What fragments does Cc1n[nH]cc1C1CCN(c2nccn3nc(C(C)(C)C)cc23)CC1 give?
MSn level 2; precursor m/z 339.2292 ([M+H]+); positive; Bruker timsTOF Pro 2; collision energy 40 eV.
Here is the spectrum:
Dominant (over 30%): 203.1297, 339.2294, 257.1767
Intermediate (5 to 30%): 229.1446, 283.1665, 121.0767, 147.0668, 173.0839, 201.1137, 255.1603
Minor (up to 5%): 148.0878, 146.0721, 120.0563, 172.0871, 324.2027, 323.1986
